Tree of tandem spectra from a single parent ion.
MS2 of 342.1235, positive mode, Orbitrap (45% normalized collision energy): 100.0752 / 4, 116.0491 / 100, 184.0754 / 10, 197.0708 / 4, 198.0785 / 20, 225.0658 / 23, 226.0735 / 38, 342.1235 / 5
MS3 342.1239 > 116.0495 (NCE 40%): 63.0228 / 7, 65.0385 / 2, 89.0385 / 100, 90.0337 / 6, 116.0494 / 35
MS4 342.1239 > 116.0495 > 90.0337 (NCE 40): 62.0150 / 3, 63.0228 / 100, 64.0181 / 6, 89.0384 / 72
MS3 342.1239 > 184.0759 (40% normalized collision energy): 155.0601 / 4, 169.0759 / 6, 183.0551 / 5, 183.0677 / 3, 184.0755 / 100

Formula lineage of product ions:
C21H16N3O2+ -(C13H10N2O2)-> C8H6N+ -(C2H2)-> C6H4N+
C21H16N3O2+ -(C9H6N2O)-> C12H10NO+
{"adduct": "[M+H]+", "formula": "C21H15N3O2", "smiles": "C(#N)c1ccc(CN2C(=O)c3cccnc3Oc3ccc(C)cc32)cc1"}
